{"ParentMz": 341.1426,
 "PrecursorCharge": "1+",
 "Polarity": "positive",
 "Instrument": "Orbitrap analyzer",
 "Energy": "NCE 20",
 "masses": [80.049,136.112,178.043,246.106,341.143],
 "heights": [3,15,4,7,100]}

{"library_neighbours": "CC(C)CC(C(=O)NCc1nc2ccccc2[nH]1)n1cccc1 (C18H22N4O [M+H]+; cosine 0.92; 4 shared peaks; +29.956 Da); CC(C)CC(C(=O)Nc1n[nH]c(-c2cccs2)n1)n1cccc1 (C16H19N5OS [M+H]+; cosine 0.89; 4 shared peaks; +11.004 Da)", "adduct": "[M+H]+", "formula": "C18H20N4OS", "groups": "amide, pyridine, thiazole", "smiles": "O=C(Nc1nc(-c2cccnc2)cs1)C(CC(C)C)n1cccc1"}
